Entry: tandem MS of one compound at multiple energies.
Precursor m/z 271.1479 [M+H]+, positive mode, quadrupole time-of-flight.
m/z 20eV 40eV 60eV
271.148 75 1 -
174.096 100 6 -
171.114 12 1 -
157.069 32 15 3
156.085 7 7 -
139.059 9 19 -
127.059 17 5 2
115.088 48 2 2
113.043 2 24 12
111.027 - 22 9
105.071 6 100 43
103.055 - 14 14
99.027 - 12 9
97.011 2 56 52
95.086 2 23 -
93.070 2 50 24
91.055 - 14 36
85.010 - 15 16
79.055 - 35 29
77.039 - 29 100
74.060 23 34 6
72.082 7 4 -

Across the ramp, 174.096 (C8H16NOS+) is the base peak at the low end and 77.039 (C6H5+) at the high end.
Q: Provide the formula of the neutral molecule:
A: C13H22N2O2S
Q: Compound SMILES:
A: O=C(NCC1CC1)NC1CCOC2(CCSC2)C1
